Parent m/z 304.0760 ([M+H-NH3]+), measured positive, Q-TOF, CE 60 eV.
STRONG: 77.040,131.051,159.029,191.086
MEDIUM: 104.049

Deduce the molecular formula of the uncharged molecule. C14H16N4O3S. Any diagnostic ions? 77.040 = phenyl. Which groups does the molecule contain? amide; imide; methoxy; urea; thioether; benzene ring; imidazole. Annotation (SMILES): COc1cccc(-n2ccnc2SCCC(=O)NC(N)=O)c1.
